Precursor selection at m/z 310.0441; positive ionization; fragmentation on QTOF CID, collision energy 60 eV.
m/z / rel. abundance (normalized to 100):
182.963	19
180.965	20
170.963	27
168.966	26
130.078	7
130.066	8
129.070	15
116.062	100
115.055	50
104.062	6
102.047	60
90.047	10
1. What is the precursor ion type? [M+H]+
2. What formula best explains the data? C14H16BrNO2
3. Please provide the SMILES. O=C(N1CC(O)C1)C1(c2ccc(Br)cc2)CCC1
